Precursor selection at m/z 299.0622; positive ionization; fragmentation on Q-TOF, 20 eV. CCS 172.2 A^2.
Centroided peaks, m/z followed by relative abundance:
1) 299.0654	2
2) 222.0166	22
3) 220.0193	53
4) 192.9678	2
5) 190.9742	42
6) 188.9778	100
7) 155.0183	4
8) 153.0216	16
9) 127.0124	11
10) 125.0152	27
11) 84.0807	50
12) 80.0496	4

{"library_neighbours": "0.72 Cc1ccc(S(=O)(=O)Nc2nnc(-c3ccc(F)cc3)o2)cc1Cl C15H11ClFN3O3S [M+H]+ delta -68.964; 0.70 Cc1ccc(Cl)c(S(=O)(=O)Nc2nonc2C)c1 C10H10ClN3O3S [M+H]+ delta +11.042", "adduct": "[M+H]+", "candidate_formulas": "C13H15ClN2O2S (+2.2 ppm), C9H13F3N4S2 (+5.2 ppm), C13H12ClFN2O3 (+9.6 ppm), C8H13ClF2N6S (-10.0 ppm); 63 CHNOPSFCl formulas within 10 ppm", "formula": "C13H15ClN2O2S", "fragments": "220.0193 C8H11ClNO2S+, 188.9778 C7H6ClO2S+, 125.0152 C7H6Cl+, 84.0807 C5H10N+, 80.0496 C5H6N+", "smiles": "Cc1ccc(Cl)c(S(=O)(=O)N(C)C2(C#N)CCC2)c1"}
